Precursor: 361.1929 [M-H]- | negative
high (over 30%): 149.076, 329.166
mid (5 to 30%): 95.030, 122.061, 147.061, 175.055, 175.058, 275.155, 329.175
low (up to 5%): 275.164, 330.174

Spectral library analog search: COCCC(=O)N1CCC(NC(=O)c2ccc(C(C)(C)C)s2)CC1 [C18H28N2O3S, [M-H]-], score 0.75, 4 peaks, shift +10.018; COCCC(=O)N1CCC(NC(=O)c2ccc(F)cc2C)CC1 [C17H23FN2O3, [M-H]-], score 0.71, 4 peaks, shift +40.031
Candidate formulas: C10H25F3N8O3 (0.0 ppm), C20H27FN2O3 (-1.1 ppm), C12H29ClF2N6O2 (-1.9 ppm), C18H26F4N2O (+5.7 ppm); 42 CHNOPSFCl formulas within 10 ppm
Candidate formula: C20H27FN2O3
Assign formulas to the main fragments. 329.166 C19H22FN2O2-; 149.076 C10H10F-; 147.061 C10H8F-; 122.061 C7H8NO-; 95.030 C6H4F-
What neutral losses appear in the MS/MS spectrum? CH4O (methanol) to 329.166
Inferred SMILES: COCCC(=O)N1CCC(NC(=O)C2(Cc3ccc(F)cc3)CC2)CC1
MS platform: Bruker timsTOF Pro 2
CE: 40 eV
Collision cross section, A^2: 194.3
